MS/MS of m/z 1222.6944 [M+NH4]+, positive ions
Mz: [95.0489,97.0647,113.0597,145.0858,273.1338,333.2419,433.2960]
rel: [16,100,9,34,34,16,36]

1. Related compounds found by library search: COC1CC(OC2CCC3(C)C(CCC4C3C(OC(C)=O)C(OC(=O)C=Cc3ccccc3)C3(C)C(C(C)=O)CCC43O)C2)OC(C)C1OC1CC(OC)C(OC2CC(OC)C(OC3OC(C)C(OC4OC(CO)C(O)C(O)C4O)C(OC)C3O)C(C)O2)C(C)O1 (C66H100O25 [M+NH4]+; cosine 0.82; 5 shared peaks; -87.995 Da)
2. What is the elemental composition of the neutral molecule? C60H100O24
3. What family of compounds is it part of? Steroidal glycosides
4. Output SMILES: CC=C(C)C(=O)OC(C)C1CCC2(O)C3CCC4CC(OC5CC(OC)C(OC6CC(OC)C(OC7CC(OC)C(OC8OC(C)C(OC9OC(CO)C(O)C(O)C9O)C(OC)C8O)C(C)O7)C(C)O6)C(C)O5)CCC4(C)C3C(O)C(O)C12C
5. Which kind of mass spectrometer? Orbitrap ID-X
6. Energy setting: 15% (normalized)
